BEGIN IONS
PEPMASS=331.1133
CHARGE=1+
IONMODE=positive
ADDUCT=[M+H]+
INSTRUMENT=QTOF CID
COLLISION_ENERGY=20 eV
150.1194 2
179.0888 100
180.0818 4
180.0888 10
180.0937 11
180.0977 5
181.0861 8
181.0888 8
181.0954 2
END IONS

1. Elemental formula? C14H22N2O3S2
2. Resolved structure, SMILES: CNS(=O)(=O)CC(=O)NCc1cc2c(s1)CCC(C)(C)C2
